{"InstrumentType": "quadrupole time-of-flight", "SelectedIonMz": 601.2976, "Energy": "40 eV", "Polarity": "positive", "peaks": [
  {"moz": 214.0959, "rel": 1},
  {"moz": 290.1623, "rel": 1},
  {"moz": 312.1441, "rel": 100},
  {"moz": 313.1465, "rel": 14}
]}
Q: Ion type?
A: [2M+Na]+
Q: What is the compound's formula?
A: C14H19N5O2
Q: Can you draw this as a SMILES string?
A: Cc1c[nH]nc1C(=O)NC1CCCC1Oc1cnn(C)c1
